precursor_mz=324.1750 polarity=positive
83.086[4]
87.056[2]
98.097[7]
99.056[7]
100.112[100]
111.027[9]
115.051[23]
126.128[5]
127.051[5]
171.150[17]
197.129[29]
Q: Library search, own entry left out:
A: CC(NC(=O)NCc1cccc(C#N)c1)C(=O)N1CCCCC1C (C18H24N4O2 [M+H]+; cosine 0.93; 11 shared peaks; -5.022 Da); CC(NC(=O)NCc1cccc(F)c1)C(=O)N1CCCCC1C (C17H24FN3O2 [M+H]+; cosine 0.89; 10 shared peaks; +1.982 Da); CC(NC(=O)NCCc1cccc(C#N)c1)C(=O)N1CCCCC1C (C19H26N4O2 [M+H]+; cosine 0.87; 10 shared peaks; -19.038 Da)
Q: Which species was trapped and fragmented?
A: [M+H]+
Q: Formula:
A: C16H25N3O2S
Q: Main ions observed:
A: 197.129 C10H17N2O2+, 115.051 C4H7N2O2+, 100.112 C6H14N+
Q: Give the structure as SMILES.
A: CC(NC(=O)NCCc1cccs1)C(=O)N1CCCCC1C
Q: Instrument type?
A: Bruker timsTOF Pro 2
Q: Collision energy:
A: 40 eV
Q: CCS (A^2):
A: 254.1
